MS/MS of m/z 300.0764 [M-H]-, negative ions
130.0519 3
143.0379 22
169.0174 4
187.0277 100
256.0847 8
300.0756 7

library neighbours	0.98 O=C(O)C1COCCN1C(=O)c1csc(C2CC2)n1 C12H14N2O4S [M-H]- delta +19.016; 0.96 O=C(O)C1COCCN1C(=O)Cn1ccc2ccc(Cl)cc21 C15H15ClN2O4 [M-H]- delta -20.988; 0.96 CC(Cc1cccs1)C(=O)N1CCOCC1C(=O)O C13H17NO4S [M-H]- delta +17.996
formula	C12H16ClN3O4
smiles	Cc1nn(CC(=O)N2CCOCC2C(=O)O)c(C)c1Cl
instrument	Bruker timsTOF Pro 2
collision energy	20 eV
ccs	170.1
